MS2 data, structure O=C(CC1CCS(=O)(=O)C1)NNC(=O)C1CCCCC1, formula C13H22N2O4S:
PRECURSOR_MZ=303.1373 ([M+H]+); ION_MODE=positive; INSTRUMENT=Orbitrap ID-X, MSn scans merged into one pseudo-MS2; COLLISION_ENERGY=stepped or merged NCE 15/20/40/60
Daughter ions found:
high, 30-100%: m/z 55.054, 83.085, 111.080
mid, 5-30%: m/z 99.055, 133.032, 143.118, 161.026, 193.064, 303.137
low, 0-5%: m/z 62.018, 67.054, 137.012, 165.007, 225.010
